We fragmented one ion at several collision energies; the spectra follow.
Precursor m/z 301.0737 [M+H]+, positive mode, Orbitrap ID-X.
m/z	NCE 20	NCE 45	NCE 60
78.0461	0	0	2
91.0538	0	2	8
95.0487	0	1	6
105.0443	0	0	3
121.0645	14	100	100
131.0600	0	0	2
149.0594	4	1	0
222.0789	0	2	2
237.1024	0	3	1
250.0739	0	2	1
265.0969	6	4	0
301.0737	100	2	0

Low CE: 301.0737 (C16H14ClN2O2+) most intense. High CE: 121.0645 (C8H9O+) most intense.
{"formula": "C16H13ClN2O2", "smiles": "COc1ccc(C(=O)Cn2c(Cl)nc3ccccc32)cc1"}
